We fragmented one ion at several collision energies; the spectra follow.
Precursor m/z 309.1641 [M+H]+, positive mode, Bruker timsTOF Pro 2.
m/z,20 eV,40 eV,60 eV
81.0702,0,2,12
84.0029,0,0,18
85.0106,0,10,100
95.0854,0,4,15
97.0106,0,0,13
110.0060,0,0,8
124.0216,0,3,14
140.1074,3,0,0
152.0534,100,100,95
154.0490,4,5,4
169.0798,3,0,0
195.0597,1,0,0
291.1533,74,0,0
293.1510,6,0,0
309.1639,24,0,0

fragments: 291.1533 C16H23N2OS+; 152.0534 C8H10NS+; 124.0216 C6H6NS+; 97.0106 C5H5S+; 95.0854 C7H11+; 81.0702 C6H9+
formula: C16H24N2O2S
smiles: c1(C2CC2)nc(C(C)NC(=O)CC2(O)CCCCC2)cs1
